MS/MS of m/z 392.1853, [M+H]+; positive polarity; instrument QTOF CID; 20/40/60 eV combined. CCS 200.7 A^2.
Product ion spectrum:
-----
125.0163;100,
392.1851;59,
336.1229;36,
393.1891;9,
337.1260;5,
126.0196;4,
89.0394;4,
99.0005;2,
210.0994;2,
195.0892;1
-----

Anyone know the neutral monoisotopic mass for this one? 391.1775. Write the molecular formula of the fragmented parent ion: C19H27ClN5O2+. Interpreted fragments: 336.1229 C15H19ClN5O2+; 125.0163 C7H6Cl+; 89.0394 C7H5+. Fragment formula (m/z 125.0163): C7H6Cl+. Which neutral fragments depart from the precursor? C4H8 (butene) to 336.1229. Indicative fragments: 125.0163 = chlorobenzyl. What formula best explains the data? C19H26ClN5O2. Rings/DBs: 9. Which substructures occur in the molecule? amide; benzene ring; morpholine; aryl chloride. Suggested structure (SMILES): CC(C)Cn1c(C(=O)NCc2ccc(Cl)cc2)nnc1N1CCOC(C)C1. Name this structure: N-[(4-chlorophenyl)methyl]-5-(2-methylmorpholin-4-yl)-4-(2-methylpropyl)-4H-1,2,4-triazole-3-carboxamide.
